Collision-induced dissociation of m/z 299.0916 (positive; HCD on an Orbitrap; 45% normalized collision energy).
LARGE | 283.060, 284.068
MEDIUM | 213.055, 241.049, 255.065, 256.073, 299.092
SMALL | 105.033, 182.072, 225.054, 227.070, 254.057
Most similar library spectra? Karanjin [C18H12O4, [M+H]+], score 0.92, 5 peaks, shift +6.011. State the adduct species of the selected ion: [M+H]+. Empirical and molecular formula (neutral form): C17H14O5. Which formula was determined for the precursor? C17H15O5+. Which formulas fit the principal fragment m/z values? 284.068 C16H12O5+, 283.060 C16H11O5+, 256.073 C15H12O4+. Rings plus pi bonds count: 11. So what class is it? Flavonoids. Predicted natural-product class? Shikimates and Phenylpropanoids > Flavonoids > Flavonols. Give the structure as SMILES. COc1cc(O)c2c(=O)c(OC)c(-c3ccccc3)oc2c1. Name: 5-Hydroxy-3,7-dimethoxyflavone. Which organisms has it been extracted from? Kaempferia parviflora, Heliotropium stenophyllum, Heliotropium pycnophyllum, among others.
